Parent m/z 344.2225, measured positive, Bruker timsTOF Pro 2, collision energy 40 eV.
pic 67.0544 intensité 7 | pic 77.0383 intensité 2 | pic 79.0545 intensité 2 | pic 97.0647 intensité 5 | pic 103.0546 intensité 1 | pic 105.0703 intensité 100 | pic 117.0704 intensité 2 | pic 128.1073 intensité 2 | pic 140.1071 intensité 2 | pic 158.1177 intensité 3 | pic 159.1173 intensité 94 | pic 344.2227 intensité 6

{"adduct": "[M+H]+", "neutral_mass": "343.2147", "candidate_formulas": "C14H29N7OS (-0.6 ppm), C21H29NO3 (+1.4 ppm), C18H33NO3S (-8.4 ppm), C17H25N7O (+9.2 ppm); 21 CHNOPSFCl formulas within 10 ppm", "formula": "C21H29NO3", "smiles": "c1(C)ccccc1C1(C(=O)N2CCOC3(CCOCC3)C2)CCCC1"}
